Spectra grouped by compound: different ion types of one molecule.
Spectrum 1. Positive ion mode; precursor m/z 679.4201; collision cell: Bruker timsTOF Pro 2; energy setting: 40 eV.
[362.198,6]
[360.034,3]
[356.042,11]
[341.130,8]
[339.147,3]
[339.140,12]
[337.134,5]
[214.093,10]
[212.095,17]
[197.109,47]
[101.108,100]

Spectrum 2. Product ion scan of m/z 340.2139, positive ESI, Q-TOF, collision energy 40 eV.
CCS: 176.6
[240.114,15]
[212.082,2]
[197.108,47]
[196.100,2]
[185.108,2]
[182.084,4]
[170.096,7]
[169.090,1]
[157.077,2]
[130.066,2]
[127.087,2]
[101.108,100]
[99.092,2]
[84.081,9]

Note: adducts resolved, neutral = 339.2064 from 679.4201 as [2M+H]+, 339.2066 from 340.2139 as [M+H]+.
formula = C19H25N5O
fragments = from the [M+H]+ precursor, 240.114 C14H14N3O+; 197.108 C13H13N2+; 182.084 C12H10N2+; 101.108 C5H13N2+; 84.081 C5H10N+
smiles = CC1CN(C(=O)NCc2ccc(-n3ccc(C4CC4)n3)cc2)CCN1
name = (3R)-N-{[4-(3-cyclopropyl-1H-pyrazol-1-yl)phenyl]methyl}-3-methylpiperazine-1-carboxamide
